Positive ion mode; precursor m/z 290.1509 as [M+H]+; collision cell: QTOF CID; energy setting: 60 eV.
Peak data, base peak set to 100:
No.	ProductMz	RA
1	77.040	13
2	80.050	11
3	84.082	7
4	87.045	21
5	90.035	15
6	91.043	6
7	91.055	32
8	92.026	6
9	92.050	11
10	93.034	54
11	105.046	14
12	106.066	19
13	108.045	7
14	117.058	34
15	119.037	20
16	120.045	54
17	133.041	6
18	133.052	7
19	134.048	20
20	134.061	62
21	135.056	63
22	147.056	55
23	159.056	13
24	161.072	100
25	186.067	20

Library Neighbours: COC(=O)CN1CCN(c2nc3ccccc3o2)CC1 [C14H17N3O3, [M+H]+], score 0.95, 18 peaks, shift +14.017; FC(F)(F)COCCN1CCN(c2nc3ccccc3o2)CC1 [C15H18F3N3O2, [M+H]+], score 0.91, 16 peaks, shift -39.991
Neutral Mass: 289.1426
Candidate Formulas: C15H19N3O3 (+3.4 ppm), C10H20ClN7O (+6.4 ppm), C15H22ClF2N (+9.5 ppm); 21 CHNOPSFCl formulas within 10 ppm
Formula: C15H19N3O3
Fragments: 186.067 C10H8N3O+; 161.072 C9H9N2O+; 147.056 C8H7N2O+; 135.056 C7H7N2O+; 134.061 C8H8NO+; 120.045 C7H6NO+; 93.034 C6H5O+; 87.045 C4H7O2+
Smiles: O=C(O)CCCN1CCN(c2nc3ccccc3o2)CC1
